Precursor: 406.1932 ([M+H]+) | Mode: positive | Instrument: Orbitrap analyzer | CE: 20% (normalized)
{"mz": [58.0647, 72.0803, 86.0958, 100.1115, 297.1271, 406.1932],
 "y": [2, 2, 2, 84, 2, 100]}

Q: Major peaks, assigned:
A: 100.1115 C6H14N+
Q: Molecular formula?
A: C26H28ClNO
Q: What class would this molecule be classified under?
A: Phenylpropanoids and polyketides / Stilbenes
Q: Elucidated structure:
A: CCN(CC)CCOc1ccc(C(=C(Cl)c2ccccc2)c2ccccc2)cc1
Q: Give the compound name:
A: Enclomiphene
